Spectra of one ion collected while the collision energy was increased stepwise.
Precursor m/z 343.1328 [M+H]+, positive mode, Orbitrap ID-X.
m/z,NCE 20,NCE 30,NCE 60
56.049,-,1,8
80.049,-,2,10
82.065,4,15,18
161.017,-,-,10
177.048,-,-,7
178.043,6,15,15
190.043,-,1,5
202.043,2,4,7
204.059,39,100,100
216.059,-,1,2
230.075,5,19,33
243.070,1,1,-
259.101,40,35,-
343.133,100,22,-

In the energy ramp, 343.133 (C16H19N6OS+) starts as the base peak and 204.059 (C10H10N3S+) ends as it.
What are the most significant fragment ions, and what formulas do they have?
259.101 C13H15N4S+, 230.075 C12H12N3S+, 204.059 C10H10N3S+, 178.043 C8H8N3S+, 161.017 C8H5N2S+, 82.065 C5H8N+, 80.049 C5H6N+
What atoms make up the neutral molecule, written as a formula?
C16H18N6OS
Q: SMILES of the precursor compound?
Cc1nc(CN2CCN(c3ccc(-c4cccs4)nn3)CC2)no1
